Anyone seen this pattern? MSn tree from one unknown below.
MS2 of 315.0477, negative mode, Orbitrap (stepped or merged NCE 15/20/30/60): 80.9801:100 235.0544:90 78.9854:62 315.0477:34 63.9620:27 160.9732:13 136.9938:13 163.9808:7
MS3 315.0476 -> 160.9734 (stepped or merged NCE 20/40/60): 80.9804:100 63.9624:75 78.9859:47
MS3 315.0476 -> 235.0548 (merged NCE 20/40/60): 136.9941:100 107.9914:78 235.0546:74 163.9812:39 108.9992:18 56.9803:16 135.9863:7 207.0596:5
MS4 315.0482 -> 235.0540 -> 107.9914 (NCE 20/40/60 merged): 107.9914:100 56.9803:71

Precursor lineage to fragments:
C12H15N2O4S2- -(C7H10N2O2)-> C5H5O2S2-
C12H15N2O4S2- -(CH4O2S)-> C11H11N2O2S- -(C6H9NO2)-> C5H2NS-
Q: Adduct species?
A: [M-H]-
Q: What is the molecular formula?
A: C12H16N2O4S2
Q: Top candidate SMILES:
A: CS(=O)(=O)c1cc(C(=O)NCC(=O)N2CCCC2)cs1
